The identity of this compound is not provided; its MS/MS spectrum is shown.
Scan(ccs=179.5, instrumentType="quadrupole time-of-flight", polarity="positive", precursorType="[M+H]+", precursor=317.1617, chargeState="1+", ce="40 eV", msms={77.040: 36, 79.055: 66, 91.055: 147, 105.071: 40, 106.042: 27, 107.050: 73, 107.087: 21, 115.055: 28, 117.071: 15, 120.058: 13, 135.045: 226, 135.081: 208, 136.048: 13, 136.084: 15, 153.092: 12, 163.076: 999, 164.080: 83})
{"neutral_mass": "316.1535", "precursor_ion": "C16H21N4O3+", "fragments": "163.076 C10H11O2+; 135.081 C9H11O+; 135.045 C8H7O2+; 107.050 C7H7O+; 105.071 C8H9+; 91.055 C7H7+; 79.055 C6H7+; 77.040 C6H5+", "diagnostic_ions": "77.040 = phenyl", "formula": "C16H20N4O3", "rdbe": "9", "groups": "amide; benzene ring", "smiles": "CCOc1cc(C(=O)NC2CCOC2c2ncn[nH]2)ccc1C"}
